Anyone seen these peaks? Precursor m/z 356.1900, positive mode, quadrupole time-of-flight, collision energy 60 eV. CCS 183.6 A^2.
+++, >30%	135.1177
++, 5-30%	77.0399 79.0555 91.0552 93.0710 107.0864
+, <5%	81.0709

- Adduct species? [M+H]+
- Which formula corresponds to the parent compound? C18H29NO4S
- Contained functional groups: amide
- SMILES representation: CC1OCCC1S(=O)(=O)C(C)C(=O)NC12CC3CC(CC(C3)C1)C2
